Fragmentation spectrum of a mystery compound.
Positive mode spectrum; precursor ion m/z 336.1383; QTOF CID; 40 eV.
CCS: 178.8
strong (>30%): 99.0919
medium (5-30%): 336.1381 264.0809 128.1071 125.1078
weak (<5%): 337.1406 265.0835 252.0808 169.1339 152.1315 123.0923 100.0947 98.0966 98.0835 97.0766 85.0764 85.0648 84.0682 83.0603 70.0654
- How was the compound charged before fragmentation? [M+H]+
- What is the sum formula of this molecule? C16H21N3O3S
- Detected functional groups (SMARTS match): tertiary amine; nitrile; sulfonamide; benzene ring; piperazine
- Name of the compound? 2-({4-[(oxolan-2-yl)methyl]piperazin-1-yl}sulfonyl)benzonitrile
- What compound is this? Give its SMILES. N#Cc1ccccc1S(=O)(=O)N1CCN(CC2CCCO2)CC1
